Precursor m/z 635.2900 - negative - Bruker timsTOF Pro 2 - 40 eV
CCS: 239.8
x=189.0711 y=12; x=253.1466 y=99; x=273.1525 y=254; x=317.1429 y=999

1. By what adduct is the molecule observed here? [2M-H]-
2. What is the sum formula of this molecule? C16H19FN4O2
3. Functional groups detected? carboxylic acid; tertiary amine; benzene ring; aryl fluoride
4. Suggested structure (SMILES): CCC(C(=O)O)N1CCn2c(Cc3ccccc3F)nnc2C1
